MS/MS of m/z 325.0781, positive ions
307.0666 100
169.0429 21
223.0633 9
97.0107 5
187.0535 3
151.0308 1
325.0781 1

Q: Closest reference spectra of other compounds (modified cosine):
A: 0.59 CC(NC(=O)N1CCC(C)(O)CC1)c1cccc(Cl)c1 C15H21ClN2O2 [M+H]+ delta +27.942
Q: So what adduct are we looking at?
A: [M+H]+
Q: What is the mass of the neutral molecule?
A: 324.0699
Q: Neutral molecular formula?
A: C15H17ClN2O2S
Q: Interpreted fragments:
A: 307.0666 C15H16ClN2OS+; 223.0633 C11H12ClN2O+; 169.0429 C7H9N2OS+; 97.0107 C5H5S+
Q: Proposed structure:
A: C(CC(O)c1cccc(Cl)c1)NC(=O)NCc1cccs1
Q: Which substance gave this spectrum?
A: 1-(3-(3-chlorophenyl)-3-hydroxypropyl)-3-(thiophen-2-ylmethyl)urea
Q: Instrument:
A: Orbitrap ID-X
Q: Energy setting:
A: NCE 15%
